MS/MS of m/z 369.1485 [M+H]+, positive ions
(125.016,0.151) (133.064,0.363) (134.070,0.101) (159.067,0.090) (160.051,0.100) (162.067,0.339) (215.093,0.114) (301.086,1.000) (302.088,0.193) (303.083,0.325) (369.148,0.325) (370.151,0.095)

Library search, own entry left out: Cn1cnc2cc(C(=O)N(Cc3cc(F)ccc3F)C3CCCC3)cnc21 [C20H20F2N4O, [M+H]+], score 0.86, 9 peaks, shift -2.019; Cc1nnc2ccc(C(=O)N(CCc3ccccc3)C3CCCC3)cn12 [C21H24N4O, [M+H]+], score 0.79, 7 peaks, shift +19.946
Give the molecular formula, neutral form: C20H21ClN4O
Peak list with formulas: 301.086 C15H14ClN4O+, 162.067 C8H8N3O+, 125.016 C7H6Cl+
Key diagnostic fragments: 125.016 = chlorobenzyl
Which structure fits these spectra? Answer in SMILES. Cn1cnc2cc(C(=O)N(Cc3ccccc3Cl)C3CCCC3)cnc21
Instrument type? Bruker timsTOF Pro 2
Energy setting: 40 eV
Collision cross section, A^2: 190.7
